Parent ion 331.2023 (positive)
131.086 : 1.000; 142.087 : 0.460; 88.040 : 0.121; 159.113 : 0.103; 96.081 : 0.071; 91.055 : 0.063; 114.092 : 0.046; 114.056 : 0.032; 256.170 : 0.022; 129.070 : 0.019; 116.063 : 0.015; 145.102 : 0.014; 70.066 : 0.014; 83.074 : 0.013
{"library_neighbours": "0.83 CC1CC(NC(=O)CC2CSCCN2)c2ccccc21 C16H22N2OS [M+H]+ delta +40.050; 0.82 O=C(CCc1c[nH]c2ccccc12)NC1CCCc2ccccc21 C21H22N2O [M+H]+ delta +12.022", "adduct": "[M+H]+", "formula": "C19H26N2O3", "smiles": "C1CCc2ccccc2C1CC(=O)NC1CCN(CC(=O)O)CC1", "instrument": "Bruker timsTOF Pro 2", "collision_energy": "40 eV", "ccs": "178.8"}
